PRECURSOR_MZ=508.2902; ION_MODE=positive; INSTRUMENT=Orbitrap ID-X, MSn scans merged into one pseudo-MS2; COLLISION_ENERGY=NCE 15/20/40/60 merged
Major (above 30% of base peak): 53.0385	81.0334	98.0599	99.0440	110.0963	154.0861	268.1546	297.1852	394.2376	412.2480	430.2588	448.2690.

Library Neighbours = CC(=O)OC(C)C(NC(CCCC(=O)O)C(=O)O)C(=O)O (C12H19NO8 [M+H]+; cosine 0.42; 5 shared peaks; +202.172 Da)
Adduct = [M+H]+
Neutral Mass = 507.2832
Formula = C27H41NO8
Fragments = 430.2588 C25H36NO5+; 412.2480 C25H34NO4+; 394.2376 C25H32NO3+; 297.1852 C20H25O2+; 268.1546 C14H22NO4+; 154.0861 C8H12NO2+; 98.0599 C5H8NO+; 53.0385 C4H5+
Rdbe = 8
Np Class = Fatty acids > Fatty amides > N-acyl amines
Smiles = CC(=O)OC(C)C=CC(=O)NC1CC(C)C(CC=C(C)C=CC2OC(C)(O)CC3(CO3)C2O)OC1C
